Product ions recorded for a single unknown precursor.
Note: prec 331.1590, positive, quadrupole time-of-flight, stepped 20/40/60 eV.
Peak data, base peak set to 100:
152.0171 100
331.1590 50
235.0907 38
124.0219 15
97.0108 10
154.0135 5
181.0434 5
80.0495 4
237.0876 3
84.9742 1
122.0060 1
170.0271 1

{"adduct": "[M+H]+", "formula": "C17H22N4OS", "smiles": "C1(n2nc(C)cc2C)CCCN(C(=O)c2csc(C3CC3)n2)C1"}
